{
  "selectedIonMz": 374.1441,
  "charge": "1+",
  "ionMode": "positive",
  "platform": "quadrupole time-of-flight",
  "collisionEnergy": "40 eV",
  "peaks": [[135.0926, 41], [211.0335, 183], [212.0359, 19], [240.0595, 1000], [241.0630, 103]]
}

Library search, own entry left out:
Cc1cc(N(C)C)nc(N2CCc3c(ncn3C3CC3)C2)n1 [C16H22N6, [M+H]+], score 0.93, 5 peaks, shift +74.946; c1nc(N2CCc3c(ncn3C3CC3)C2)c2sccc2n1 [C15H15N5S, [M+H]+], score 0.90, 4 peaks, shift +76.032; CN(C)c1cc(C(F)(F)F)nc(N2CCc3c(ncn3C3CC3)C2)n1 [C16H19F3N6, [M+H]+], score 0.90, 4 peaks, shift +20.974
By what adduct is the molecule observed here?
[M+H]+
Exact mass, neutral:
373.1361
Formulas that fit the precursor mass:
C21H19N5S (+1.9 ppm), C15H27ClF2NO3P (-4.5 ppm), C14H28FNO5S2 (-6.6 ppm); 86 CHNOPSFCl formulas within 10 ppm
Which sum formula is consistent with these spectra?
C21H19N5S
Precursor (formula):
C21H20N5S+
What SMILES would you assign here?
c1ccc2c(N3CCc4c(ncn4C4CC4)C3)nc(-c3ccsc3)nc2c1
